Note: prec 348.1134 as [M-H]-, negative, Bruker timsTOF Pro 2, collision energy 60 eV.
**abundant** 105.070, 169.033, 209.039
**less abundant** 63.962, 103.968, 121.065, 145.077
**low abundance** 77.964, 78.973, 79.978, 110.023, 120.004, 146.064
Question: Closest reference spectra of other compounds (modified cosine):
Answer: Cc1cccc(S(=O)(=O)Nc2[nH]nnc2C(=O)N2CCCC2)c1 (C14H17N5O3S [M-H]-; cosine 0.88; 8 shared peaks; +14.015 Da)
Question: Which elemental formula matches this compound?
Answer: C15H19N5O3S
Question: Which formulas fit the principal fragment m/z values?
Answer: 169.033 C8H9O2S-; 105.070 C8H9-; 78.973 HNO2S-; 63.962 O2S-
Question: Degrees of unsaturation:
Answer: 9
Question: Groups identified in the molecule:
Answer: amide; sulfonamide; benzene ring; pyrrolidine
Question: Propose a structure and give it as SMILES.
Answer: Cc1ccc(S(=O)(=O)Nc2[nH]nnc2C(=O)N2CCCC2)c(C)c1
